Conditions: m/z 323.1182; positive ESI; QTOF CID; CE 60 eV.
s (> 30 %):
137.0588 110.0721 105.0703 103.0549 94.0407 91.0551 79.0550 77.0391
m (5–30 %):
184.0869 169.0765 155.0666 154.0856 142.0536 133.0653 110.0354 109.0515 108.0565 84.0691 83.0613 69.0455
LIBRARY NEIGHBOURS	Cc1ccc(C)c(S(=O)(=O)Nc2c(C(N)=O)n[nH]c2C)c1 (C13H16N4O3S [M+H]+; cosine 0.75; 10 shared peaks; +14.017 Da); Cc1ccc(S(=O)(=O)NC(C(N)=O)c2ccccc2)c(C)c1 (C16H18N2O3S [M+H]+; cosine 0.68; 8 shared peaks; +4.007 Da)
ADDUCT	[M+H]+
FORMULA	C14H18N4O3S
FRAGMENTS	110.0721 C5H8N3+, 110.0354 C4H4N3O+, 108.0565 C5H6N3+, 105.0703 C8H9+, 103.0549 C8H7+, 94.0407 C4H4N3+, 91.0551 C7H7+, 77.0391 C6H5+
NAME	4-(2,4-dimethylbenzenesulfonamido)-1-ethyl-1H-pyrazole-3-carboxamide
SMILES	O=S(=O)(Nc1cn(CC)nc1C(N)=O)c1ccc(C)cc1C
